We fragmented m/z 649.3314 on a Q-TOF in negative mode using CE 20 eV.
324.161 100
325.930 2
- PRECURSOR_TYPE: [2M-H]-
- Neutral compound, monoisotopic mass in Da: 325.1678
- What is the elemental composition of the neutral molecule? C20H23NO3
